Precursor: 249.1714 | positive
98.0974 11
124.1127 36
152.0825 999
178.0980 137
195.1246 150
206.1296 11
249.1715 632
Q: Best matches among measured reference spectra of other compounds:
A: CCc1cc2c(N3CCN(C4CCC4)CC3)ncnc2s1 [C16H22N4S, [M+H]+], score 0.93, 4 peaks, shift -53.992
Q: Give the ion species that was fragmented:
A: [M+H]+
Q: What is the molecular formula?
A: C13H20N4O
Q: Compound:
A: 3-[4-(cyclopropylmethyl)piperazin-1-yl]-6-methoxypyridazine
Q: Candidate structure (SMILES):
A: COc1ccc(N2CCN(CC3CC3)CC2)nn1
Q: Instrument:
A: Bruker timsTOF Pro 2
Q: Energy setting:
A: 20 eV
Q: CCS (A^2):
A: 157.9
